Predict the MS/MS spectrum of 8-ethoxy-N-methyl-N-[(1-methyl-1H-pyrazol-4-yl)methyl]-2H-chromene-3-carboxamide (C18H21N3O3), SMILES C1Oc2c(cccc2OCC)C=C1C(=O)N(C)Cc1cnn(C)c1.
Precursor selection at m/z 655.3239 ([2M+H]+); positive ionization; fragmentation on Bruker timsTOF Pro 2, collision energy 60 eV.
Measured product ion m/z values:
data <- data.frame(mz = c(95.0607, 124.0865, 131.0512, 147.0457, 175.0404, 177.0568, 203.0712, 231.1108, 232.0967, 257.0920, 285.1214),
  intensity = c(86, 2, 2, 2, 19, 7, 100, 3, 4, 6, 3),
  ann = c("C5H7N2+", "C6H10N3+", NA, "C9H7O2+", "C10H7O3+", NA, "C12H11O3+", NA, "C13H14NO3+", NA, NA))
